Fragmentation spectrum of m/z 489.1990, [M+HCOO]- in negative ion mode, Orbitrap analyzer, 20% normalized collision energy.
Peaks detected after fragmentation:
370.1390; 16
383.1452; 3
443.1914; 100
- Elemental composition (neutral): C22H28N4O6
- Key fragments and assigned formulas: 443.1914 C22H27N4O6-
- Class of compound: Anthracenes / Anthraquinones
- What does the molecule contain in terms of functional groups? ketone; phenol; alcohol; secondary amine; aniline nitrogen; benzene ring
- Which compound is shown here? mitoxantrone
- Give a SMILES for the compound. O=C1c2c(O)ccc(O)c2C(=O)c2c(NCCNCCO)ccc(NCCNCCO)c21
